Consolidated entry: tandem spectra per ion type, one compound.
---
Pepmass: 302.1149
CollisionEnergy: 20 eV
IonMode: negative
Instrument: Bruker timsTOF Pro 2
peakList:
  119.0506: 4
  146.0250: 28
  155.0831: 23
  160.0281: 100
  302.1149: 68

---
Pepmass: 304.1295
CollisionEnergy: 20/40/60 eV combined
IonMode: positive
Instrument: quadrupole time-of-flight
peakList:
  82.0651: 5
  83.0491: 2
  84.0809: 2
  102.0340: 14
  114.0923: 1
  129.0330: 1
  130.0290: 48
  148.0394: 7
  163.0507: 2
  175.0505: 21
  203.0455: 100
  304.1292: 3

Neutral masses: 303.1222 from 302.1149 as [M-H]-; 303.1222 from 304.1295 as [M+H]+.
So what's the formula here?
C15H17N3O4
Write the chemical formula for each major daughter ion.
from the [M-H]- precursor, 160.0281 C8H4N2O2-; 146.0250 C8H4NO2-
Compound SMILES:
O=C(Cn1[nH]c(=O)c2ccccc2c1=O)NCC1CCOC1
